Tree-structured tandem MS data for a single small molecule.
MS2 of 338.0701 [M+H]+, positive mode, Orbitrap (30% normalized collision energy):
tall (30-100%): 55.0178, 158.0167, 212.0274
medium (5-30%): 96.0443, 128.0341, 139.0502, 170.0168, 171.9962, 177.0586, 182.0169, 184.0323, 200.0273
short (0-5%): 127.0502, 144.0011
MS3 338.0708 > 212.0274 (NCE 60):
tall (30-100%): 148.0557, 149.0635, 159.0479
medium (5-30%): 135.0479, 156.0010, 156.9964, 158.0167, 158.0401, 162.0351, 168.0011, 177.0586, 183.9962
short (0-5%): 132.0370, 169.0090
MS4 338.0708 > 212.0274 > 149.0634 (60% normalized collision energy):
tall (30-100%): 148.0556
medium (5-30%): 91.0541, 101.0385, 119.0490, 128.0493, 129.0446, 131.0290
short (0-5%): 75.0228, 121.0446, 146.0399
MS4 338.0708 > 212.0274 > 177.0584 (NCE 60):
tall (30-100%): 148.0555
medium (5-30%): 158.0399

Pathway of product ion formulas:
C15H14ClFN3O3+ -(C5H6N2O2)-> C10H8ClFNO+ -(CClO)-> C9H8FN+
C15H14ClFN3O3+ -(C5H6N2O2)-> C10H8ClFNO+ -(Cl)-> C10H8FNO+
{"formula": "C15H13ClFN3O3", "smiles": "Cc1cc(C(=O)N2CC(C(=O)Nc3ccc(F)c(Cl)c3)C2)no1"}
